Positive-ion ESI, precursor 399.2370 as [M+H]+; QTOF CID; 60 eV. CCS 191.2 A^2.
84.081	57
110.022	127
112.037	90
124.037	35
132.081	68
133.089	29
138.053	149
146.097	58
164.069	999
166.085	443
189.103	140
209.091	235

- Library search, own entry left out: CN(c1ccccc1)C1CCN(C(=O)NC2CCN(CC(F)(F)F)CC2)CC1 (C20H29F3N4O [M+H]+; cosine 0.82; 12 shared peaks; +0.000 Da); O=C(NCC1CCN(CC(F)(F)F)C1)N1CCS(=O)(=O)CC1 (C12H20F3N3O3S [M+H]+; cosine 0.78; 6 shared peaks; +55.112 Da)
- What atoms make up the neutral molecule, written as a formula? C20H29F3N4O
- Peak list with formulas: 209.091 C8H12F3N2O+, 166.085 C7H11F3N+, 164.069 C7H9F3N+
- What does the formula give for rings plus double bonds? 7
- Inferred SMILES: CN(c1ccccc1)C1CCN(C(=O)NCC2CCN(CC(F)(F)F)C2)CC1
